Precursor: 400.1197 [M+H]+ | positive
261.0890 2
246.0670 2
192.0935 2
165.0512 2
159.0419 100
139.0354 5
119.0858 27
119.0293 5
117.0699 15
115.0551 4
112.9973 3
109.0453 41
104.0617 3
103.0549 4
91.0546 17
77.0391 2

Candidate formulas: C10H22F4N5O3PS (+1.8 ppm), C19H20F3NO3S (+2.1 ppm), C10H25F3N5O2PS2 (-3.8 ppm); 158 CHNOPSFCl formulas within 10 ppm
Formula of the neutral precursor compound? C19H20F3NO3S
Loss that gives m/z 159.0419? C11H15NO3S
Notable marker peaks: 91.0546 = benzyl/tropylium, 77.0391 = phenyl
Molecular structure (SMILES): Cc1ccccc1CCNC(=O)CS(=O)(=O)Cc1ccc(C(F)(F)F)cc1
Compound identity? N-[2-(2-methylphenyl)ethyl]-2-{[4-(trifluoromethyl)phenyl]methanesulfonyl}acetamide
Instrument: Bruker timsTOF Pro 2
Collision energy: 60 eV
Collision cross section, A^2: 193.4
